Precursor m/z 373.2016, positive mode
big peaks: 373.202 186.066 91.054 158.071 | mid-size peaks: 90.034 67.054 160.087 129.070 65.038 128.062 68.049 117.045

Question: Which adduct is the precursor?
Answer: [M+H]+
Question: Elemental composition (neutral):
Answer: C23H24N4O
Question: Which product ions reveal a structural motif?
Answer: 91.054 = benzyl/tropylium
Question: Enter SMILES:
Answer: C12CCC(CC(c3ccccc3)C1)N2C(=O)c1ccc(-c2n[nH]c(C)n2)cc1
Question: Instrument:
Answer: Orbitrap ID-X, MSn scans merged into one pseudo-MS2
Question: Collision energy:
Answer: stepped or merged NCE 20/40/45/60
